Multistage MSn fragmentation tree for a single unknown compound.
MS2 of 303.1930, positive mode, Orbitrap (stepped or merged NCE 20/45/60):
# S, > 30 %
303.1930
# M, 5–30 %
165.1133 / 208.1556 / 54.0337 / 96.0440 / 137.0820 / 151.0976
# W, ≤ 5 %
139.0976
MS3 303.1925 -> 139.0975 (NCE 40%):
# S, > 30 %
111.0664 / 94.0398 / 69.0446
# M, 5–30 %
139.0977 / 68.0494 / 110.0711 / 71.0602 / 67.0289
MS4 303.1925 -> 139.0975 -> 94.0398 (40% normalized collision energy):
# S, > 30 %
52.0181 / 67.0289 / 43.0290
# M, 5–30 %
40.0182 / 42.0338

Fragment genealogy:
C15H23N6O+ -(C9H12N2O)-> C6H11N4+ -(C2H7N)-> C4H4N3+
Q: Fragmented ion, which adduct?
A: [M+H]+
Q: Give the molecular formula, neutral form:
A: C15H22N6O
Q: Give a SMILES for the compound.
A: CCNc1nccc(N2CCN(Cc3cnoc3C)CC2)n1
